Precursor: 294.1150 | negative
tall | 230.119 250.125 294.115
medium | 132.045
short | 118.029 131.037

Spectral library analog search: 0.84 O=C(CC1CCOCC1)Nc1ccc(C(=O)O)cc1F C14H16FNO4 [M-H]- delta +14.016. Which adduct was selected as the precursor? [M-H]-. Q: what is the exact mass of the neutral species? 295.1220. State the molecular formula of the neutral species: C15H18FNO4. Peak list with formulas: 250.125 C14H17FNO2-, 230.119 C14H16NO2-, 132.045 C8H6NO-, 131.037 C8H5NO-, 118.029 C7H4NO-. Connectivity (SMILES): CC1CCC(CCC(=O)Nc2ccc(C(=O)O)cc2F)O1. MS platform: Bruker timsTOF Pro 2. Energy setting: 20/40/60 eV combined. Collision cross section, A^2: 176.1.
